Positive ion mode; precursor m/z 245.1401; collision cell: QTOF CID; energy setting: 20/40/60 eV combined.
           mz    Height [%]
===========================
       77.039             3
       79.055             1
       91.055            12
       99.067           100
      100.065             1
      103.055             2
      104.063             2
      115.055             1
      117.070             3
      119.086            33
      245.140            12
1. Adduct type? [M+H]+
2. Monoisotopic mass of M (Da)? 244.1324
3. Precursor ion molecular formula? C13H17N4O+
4. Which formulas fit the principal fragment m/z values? 119.086 C9H11+, 99.067 C3H7N4+, 91.055 C7H7+
5. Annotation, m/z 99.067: C3H7N4+
6. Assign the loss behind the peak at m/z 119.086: C4H6N4O
7. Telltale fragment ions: 91.055 = benzyl/tropylium, 77.039 = phenyl
8. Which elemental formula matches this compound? C13H16N4O
9. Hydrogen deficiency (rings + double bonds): 8
10. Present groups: amide, benzene ring
11. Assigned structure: Cc1ccc(C)c(CC(=O)Nc2nncn2C)c1
